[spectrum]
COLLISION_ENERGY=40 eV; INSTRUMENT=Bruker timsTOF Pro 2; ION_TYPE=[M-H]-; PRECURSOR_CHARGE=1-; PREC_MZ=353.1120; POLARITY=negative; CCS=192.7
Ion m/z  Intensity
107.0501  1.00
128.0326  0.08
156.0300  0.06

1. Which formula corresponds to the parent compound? C17H17F3N2O3
2. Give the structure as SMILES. Cc1cccc(OCCNC(=O)Cn2cc(C(F)(F)F)ccc2=O)c1
3. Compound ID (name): N-[2-(3-methylphenoxy)ethyl]-2-[2-oxo-5-(trifluoromethyl)-1,2-dihydropyridin-1-yl]acetamide
